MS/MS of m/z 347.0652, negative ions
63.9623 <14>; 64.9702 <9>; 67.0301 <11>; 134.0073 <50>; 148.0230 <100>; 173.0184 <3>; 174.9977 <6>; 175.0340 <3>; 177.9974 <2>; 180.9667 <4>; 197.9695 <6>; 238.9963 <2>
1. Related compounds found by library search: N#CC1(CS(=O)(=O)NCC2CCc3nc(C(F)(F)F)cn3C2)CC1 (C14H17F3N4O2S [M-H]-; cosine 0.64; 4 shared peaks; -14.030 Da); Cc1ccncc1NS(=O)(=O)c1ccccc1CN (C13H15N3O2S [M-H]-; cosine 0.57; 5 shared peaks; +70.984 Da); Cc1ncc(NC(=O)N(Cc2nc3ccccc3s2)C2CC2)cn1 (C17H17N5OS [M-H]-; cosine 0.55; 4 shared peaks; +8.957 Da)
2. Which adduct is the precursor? [M-H]-
3. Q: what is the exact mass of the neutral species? 348.0715
4. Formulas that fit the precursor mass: C12H17FN4O3S2 (-0.4 ppm), C8H13F4N6O3P (+0.5 ppm), C15H16N4O2S2 (+2.9 ppm); 58 CHNOPSFCl formulas within 5 ppm
5. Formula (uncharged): C15H16N4O2S2
6. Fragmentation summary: 197.9695 C7H4NO2S2-, 180.9667 C7H3NOS2-, 134.0073 C7H4NS-, 67.0301 C3H3N2-, 64.9702 HO2S-, 63.9623 O2S-
7. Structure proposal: O=S(=O)(NC1CC(Cn2cccn2)C1)c1cnc2ccsc2c1
8. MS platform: Orbitrap ID-X
9. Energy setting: NCE 60%
